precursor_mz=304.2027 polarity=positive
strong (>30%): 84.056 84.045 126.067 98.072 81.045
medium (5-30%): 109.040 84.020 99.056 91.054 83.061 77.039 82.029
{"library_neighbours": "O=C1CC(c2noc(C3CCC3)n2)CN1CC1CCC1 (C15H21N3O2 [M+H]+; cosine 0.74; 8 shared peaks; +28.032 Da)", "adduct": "[M+H]+", "formula": "C17H25N3O2", "fragments": "126.067 C5H8N3O+; 84.045 C4H6NO+; 81.045 C4H5N2+", "smiles": "O=C1CC(c2noc(CCC3CCC3)n2)CN1CC1CCC1", "instrument": "Bruker timsTOF Pro 2", "collision_energy": "60 eV", "ccs": "181.9"}
